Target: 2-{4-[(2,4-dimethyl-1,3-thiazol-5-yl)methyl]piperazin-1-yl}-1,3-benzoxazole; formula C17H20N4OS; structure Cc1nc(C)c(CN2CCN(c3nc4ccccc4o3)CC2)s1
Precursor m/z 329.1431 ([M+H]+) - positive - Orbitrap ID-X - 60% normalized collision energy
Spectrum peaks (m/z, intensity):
```
m/z 126.0367 intensité 100
m/z 85.0102 intensité 31
m/z 44.9791 intensité 5
m/z 204.1130 intensité 3
m/z 161.0706 intensité 2
```
